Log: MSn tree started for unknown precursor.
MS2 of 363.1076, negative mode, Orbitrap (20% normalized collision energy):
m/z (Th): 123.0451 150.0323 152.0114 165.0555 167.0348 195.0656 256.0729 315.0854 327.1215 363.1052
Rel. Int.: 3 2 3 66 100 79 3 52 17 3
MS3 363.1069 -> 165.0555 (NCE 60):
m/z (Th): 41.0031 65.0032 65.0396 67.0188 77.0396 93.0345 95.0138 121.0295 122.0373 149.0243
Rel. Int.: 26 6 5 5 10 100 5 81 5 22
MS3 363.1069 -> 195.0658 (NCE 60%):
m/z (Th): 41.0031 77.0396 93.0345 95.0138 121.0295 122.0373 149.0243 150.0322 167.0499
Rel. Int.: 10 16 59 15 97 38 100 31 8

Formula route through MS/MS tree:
C18H19O8- -(C9H10O5)-> C9H9O3-
C18H19O8- -(C8H8O4)-> C10H11O4-
ADDUCT	[M-H]-
FORMULA	C18H20O8
SMILES	COc1cc(C(=O)O)ccc1Oc1ccc(C(O)C(O)CO)cc1OC
